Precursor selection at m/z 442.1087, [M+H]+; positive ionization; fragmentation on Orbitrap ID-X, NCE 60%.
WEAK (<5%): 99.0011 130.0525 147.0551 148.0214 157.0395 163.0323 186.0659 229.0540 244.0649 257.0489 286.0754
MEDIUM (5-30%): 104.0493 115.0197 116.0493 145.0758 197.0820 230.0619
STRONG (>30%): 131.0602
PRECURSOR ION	C21H21ClN5O2S+
FRAGMENTS	257.0489 C12H9N4OS+; 229.0540 C11H9N4S+; 116.0493 C8H6N+; 104.0493 C7H6N+
FORMULA	C21H20ClN5O2S
RDBE	14
SMILES	Cc1cc(C)c(OCC(=O)NCc2ccc(-c3nn4c(C)nnc4s3)cc2)c(Cl)c1
